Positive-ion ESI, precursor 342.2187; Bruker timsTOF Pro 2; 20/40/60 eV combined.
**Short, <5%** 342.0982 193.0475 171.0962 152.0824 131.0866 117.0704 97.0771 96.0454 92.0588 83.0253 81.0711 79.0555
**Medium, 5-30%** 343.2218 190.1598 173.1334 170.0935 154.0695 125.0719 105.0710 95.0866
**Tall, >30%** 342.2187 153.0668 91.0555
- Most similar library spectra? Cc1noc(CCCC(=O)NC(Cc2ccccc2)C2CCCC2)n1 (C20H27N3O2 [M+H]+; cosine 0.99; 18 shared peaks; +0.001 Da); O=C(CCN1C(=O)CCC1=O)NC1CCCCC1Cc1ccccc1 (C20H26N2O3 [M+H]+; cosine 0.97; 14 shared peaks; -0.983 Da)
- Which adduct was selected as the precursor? [M+H]+
- Assigned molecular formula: C20H27N3O2
- Which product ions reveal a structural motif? 91.0555 = benzyl/tropylium
- What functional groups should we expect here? amide; benzene ring
- Which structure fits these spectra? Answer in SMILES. Cc1noc(CCCC(=O)NC2CCCCC2Cc2ccccc2)n1
